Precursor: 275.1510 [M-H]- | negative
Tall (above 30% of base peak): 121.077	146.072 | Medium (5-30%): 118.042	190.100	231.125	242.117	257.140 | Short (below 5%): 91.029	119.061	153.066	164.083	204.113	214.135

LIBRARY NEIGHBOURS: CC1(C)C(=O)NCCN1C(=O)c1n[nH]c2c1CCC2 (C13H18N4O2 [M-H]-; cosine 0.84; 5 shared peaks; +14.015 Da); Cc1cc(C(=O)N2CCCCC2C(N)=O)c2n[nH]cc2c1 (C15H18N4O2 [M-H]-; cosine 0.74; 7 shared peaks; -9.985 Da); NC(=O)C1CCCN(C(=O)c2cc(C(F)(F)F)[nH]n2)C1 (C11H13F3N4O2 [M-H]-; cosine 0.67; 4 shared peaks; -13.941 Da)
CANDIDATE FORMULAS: C14H28OS2 (+0.4 ppm), C14H20N4O2 (-1.3 ppm), C13H24O6 (+3.6 ppm), C13H25ClN2O2 (-7.9 ppm), C14H25FO2S (+8.5 ppm); 11 CHNOPSFCl formulas within 10 ppm
FORMULA: C14H20N4O2
PRECURSOR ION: C14H19N4O2-
SMILES: CC1(C)C(=O)NCCN1C(=O)c1[nH]nc2c1CCCC2
INSTRUMENT: Bruker timsTOF Pro 2
COLLISION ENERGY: 40 eV
CCS: 169.6
